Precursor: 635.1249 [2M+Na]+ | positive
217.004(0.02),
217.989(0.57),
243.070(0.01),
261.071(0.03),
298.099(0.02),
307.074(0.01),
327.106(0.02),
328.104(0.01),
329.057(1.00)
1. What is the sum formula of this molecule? C14H14N2O4S
2. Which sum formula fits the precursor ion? C28H28N4NaO8S2+
3. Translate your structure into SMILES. O=C(NC1(C(=O)O)CCCC1)c1ncoc1-c1cccs1
4. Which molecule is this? 1-[5-(thiophen-2-yl)-1,3-oxazole-4-amido]cyclopentane-1-carboxylic acid
5. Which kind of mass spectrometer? Bruker timsTOF Pro 2
6. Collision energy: 40 eV
7. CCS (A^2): 237.6
